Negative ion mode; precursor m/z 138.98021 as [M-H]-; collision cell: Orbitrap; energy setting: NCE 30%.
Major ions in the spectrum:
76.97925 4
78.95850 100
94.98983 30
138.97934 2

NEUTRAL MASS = 139.9875
FORMULA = C2H5O5P
RDBE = 1
SMILES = O=C(O)CP(=O)(O)O
NAME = Phosphonoacetic acid
